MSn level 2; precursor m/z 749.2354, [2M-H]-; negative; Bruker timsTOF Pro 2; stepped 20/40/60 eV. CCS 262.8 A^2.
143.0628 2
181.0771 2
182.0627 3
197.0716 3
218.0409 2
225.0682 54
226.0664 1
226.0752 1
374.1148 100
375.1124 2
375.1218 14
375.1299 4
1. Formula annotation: C21H17N3O4
2. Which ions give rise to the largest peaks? 374.1148 C21H16N3O4-; 225.0682 C13H9N2O2-; 197.0716 C12H9N2O-
3. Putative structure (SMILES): O=C(Nc1cccc2cnccc12)C1CC(=O)N(c2ccc3c(c2)OCO3)C1
